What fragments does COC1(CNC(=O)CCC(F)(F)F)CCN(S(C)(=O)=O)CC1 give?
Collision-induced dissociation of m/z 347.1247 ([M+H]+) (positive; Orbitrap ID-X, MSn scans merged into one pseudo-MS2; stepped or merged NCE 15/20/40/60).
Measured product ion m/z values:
42.034 8
67.054 9
68.049 3
70.065 4
77.020 9
79.054 5
81.057 6
84.081 52
94.065 26
95.073 15
96.081 52
125.021 4
174.058 57
191.085 19
208.094 34
315.098 100
